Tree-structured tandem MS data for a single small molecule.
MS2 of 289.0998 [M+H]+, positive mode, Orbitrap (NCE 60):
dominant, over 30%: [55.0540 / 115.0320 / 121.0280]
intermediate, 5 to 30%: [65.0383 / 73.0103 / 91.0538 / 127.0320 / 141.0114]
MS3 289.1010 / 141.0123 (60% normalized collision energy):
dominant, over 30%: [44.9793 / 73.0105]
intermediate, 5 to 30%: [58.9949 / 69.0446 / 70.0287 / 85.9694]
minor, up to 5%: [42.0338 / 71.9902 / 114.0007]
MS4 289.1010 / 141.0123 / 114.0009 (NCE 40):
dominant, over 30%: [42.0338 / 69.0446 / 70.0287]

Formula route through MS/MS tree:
C15H17N2O2S+, minus C10H12O gives C5H5N2OS+, minus CHN gives C4H4NOS+
1. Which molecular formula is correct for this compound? C15H16N2O2S
2. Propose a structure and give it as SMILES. Cc1cnc(NC(=O)c2ccccc2OCC2CC2)s1
